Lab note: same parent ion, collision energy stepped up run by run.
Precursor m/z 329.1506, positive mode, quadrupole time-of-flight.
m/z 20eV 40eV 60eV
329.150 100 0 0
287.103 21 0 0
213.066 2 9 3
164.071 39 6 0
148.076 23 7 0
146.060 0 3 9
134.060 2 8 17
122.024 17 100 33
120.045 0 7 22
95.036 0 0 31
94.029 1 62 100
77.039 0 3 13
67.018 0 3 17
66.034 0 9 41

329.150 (C18H21N2O4+) rules the low-energy spectrum, and 94.029 (C5H4NO+) rules the high-energy one.
ADDUCT: [M+H]+
FRAGMENTS: 287.103 C15H15N2O4+; 164.071 C9H10NO2+; 148.076 C9H10NO+; 134.060 C8H8NO+; 122.024 C6H4NO2+; 120.045 C7H6NO+; 95.036 C5H5NO+; 94.029 C5H4NO+
FORMULA: C18H20N2O4
SMILES: C1OCC1Oc1ccccc1NC(=O)c1ccn(C(C)C)c(=O)c1
NAME: N-[2-(oxetan-3-yloxy)phenyl]-2-oxo-1-(propan-2-yl)-1,2-dihydropyridine-4-carboxamide
